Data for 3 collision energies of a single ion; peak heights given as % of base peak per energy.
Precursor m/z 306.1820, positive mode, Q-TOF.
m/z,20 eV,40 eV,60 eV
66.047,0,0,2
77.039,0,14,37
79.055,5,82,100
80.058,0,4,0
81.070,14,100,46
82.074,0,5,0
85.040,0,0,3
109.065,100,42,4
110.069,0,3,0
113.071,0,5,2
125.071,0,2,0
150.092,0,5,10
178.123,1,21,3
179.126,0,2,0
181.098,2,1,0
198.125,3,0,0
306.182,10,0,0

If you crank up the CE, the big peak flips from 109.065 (C7H9O+) to 79.055 (C6H7+).
Which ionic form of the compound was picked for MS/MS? [M+H]+
Main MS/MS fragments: 178.123 C11H16NO+; 109.065 C7H9O+; 81.070 C6H9+; 79.055 C6H7+; 77.039 C6H5+
Which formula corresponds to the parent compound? C16H23N3O3
Inferred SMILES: CC(C(=O)NC1COCC1Oc1cnn(CC)c1)=C1CCC1
